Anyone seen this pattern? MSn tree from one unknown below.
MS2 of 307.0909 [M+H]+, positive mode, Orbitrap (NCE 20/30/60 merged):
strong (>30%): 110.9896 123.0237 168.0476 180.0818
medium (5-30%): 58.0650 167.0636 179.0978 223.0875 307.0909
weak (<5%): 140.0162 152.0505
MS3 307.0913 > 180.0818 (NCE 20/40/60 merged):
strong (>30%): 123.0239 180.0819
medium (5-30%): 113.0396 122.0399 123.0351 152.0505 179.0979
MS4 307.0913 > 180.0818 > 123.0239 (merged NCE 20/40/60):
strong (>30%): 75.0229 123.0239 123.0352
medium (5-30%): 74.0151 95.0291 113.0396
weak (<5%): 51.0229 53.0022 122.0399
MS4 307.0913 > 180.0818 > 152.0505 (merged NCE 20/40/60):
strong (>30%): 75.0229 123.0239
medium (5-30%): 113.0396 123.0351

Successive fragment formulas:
C15H16FN2O2S+ -(C5H5NOS)-> C10H11FNO+ -(C3H7N)-> C7H4FO+
C15H16FN2O2S+ -(C5H5NOS)-> C10H11FNO+ -(C2H4)-> C8H7FNO+
Identify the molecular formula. C15H15FN2O2S. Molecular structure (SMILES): O=C(NCCCNC(=O)c1ccccc1F)c1cccs1. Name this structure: N-(3-{[(2-fluorophenyl)carbonyl]amino}propyl)thiophene-2-carboxamide.
